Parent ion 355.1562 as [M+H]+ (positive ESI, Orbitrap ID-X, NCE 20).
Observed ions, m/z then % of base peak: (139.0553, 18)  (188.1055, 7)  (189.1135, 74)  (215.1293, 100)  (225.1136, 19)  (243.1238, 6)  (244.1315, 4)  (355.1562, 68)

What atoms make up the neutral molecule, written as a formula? C19H19FN4O2. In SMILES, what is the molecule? CCc1nc(-c2ccccc2NC(=O)C(C)Oc2ccccc2F)n[nH]1.
